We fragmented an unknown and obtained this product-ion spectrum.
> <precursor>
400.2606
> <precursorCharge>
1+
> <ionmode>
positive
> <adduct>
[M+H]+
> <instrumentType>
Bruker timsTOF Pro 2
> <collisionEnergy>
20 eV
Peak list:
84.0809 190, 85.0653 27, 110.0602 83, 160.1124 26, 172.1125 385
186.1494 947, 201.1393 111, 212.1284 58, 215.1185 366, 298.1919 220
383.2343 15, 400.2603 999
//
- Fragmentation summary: 298.1919 C18H24N3O+, 215.1185 C13H15N2O+, 186.1494 C10H20NO2+, 172.1125 C12H14N+, 84.0809 C5H10N+
- Give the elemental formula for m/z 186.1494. C10H20NO2+
- Predicted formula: C23H33N3O3
- From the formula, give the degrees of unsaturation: 9
- Assigned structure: Cc1ccc2c(CCNC(=O)N3CCC(OCC4CCCO4)CC3)cn(C)c2c1
